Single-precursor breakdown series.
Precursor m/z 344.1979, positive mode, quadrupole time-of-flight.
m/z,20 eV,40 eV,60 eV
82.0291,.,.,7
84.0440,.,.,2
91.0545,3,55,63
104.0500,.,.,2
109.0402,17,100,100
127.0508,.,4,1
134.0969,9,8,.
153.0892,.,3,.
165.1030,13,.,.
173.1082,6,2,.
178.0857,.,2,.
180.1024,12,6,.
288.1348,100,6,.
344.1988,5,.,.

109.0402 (C5H5N2O+) becomes the base peak at high energy, while 288.1348 (C15H18N3O3+) holds that role at low energy.
Adduct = [M+H]+
Fragments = 288.1348 C15H18N3O3+; 180.1024 C10H14NO2+; 165.1030 C9H13N2O+; 109.0402 C5H5N2O+; 91.0545 C7H7+
Formula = C19H25N3O3
Smiles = Cc1c(C(=O)N(Cc2ccccc2)C(C)C(=O)O)cnn1C(C)(C)C
